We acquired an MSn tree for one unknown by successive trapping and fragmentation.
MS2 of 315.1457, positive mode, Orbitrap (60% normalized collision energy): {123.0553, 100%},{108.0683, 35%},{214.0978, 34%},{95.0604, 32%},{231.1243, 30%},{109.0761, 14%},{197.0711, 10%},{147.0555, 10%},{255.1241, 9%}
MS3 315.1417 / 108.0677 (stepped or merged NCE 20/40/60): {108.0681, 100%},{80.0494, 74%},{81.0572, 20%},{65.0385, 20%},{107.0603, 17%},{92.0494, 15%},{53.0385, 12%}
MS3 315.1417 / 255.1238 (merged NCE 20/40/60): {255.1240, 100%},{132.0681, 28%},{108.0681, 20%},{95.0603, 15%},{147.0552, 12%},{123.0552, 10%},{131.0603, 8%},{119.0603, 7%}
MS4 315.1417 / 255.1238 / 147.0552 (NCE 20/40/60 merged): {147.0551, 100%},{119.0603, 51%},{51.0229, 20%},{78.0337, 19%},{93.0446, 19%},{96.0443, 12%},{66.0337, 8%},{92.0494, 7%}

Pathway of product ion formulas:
C16H19N4O3+, minus C10H11N2O3 gives C6H8N2+
C16H19N4O3+, minus C2H4O2 gives C14H15N4O+, minus C6H8N2 gives C8H7N2O+
Fragmented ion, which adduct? [M+H]+. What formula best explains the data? C16H18N4O3. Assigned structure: CC(=O)Nc1ccc(Oc2ccc(NC(C)=O)c(N)c2)cc1N.
